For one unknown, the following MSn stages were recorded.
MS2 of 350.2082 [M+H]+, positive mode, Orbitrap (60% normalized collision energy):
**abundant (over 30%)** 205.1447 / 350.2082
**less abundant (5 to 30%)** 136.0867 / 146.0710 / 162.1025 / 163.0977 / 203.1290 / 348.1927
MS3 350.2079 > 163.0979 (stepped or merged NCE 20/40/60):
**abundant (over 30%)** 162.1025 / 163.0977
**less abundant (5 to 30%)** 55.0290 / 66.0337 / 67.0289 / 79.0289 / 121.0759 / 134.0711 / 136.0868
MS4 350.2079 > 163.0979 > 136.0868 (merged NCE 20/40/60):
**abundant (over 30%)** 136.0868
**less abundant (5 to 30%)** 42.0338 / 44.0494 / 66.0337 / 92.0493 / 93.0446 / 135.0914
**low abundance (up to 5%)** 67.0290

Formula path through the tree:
C19H24N7+ -(C11H13N3)-> C8H11N4+ -(CHN)-> C7H10N3+
- Suggest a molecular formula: C19H23N7
- Give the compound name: 3-{4-[6-methyl-2-(pyrrolidin-1-yl)pyrimidin-4-yl]piperazin-1-yl}pyridine-4-carbonitrile
- Elucidated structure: Cc1cc(N2CCN(c3cnccc3C#N)CC2)nc(N2CCCC2)n1
